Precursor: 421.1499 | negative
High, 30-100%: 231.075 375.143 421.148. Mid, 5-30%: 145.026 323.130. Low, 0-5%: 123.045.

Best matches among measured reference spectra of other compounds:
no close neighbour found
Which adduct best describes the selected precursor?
[M+HCOO]-
Formulas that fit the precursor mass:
C19H19F3N4O (+1.6 ppm), C13H29FN2O5S2 (+4.0 ppm), C16H26ClFN4OS (+4.5 ppm), C19H24F4OS (+8.8 ppm); 105 CHNOPSFCl formulas within 10 ppm
What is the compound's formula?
C19H19F3N4O
Can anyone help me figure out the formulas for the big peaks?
375.143 C19H18F3N4O-; 323.130 C18H16FN4O-; 231.075 C10H10F3N2O-; 145.026 C7H4F3-
Annotated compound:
3-(2-{imidazo[1,2-a]pyridin-2-yl}ethyl)-1-{1-[3-(trifluoromethyl)phenyl]ethyl}urea
Give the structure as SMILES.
CC(NC(=O)NCCc1cn2ccccc2n1)c1cccc(C(F)(F)F)c1
Instrument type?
Bruker timsTOF Pro 2
Which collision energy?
stepped 20/40/60 eV
Collision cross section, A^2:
197.5
